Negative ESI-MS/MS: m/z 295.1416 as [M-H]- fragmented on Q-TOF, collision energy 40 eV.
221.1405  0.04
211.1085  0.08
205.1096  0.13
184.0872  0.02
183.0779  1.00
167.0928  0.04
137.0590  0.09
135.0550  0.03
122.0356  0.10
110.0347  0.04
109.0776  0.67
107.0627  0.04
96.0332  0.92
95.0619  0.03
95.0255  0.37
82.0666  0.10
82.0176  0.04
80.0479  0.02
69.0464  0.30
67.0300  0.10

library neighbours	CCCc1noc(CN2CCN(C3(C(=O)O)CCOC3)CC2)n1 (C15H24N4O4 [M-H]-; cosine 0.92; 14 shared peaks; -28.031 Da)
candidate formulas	C13H20N4O4 (+1.4 ppm), C11H22F2N4OS (+2.2 ppm), C11H25FN4S2 (-5.4 ppm), C13H21ClN6 (-9.3 ppm), C10H24N4O4S (-10.0 ppm); 21 CHNOPSFCl formulas within 10 ppm
formula	C13H20N4O4
fragments	205.1096 C10H13N4O-; 183.0779 C8H11N2O3-; 122.0356 C5H4N3O-; 109.0776 C6H9N2-; 96.0332 C4H4N2O-; 95.0255 C4H3N2O-; 69.0464 C3H5N2-; 67.0300 C3H3N2-
smiles	Cc1noc(CN2CCN(C3(C(=O)O)CCOC3)CC2)n1
